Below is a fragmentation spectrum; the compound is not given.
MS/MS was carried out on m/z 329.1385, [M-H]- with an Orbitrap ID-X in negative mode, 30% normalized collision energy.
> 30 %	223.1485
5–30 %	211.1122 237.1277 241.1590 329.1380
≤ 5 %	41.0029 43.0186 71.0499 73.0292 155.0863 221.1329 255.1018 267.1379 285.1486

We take [M-H]-, so the intact neutral weighs 329.1385 + 1.0073 = 330.1458 Da.
We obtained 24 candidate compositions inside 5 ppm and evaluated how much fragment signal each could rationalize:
C9H20F2N6O5 -1.7 ppm, 99%
C10H21F3N6OS +2.5 ppm, 93%
C19H22O5 -2.9 ppm, 100%
C10H24FN4O5P -3.2 ppm, 100%
Candidate C19H22O5 preferred (-2.9 ppm, RDBE 9); candidates such as C10H24FN4O5P achieve the same coverage only with more heteroatom kinds.
Annotated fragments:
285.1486 C18H21O3-, loss of carbon dioxide (CO2)
255.1018 C16H15O3-, loss of C3H6O2
241.1590 C17H21O-, loss of C2O4
237.1277 C17H17O-, loss of C2H4O4
223.1485 C17H19-, loss of C2H2O5
221.1329 C17H17-, loss of C2H4O5
211.1122 C15H15O-, loss of C4H6O4
Which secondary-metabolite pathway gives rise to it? Terpenoids / Diterpenoids
We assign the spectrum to Gibberellin A7, formula C19H22O5, SMILES C=C1CC23CC1CCC2C12C=CC(O)C(C)(C(=O)O1)C2C3C(=O)O.
